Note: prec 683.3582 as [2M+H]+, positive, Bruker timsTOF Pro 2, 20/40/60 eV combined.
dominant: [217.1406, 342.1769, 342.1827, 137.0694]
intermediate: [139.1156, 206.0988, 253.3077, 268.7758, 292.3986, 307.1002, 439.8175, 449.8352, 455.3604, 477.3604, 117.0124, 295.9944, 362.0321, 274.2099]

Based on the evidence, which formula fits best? C19H23N3O3. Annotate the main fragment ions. 342.1827 C19H24N3O3+; 137.0694 C7H9N2O+. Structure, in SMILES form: Cn1cc(CCC(=O)N2CC(CCC(=O)O)Cc3ccccc32)cn1.
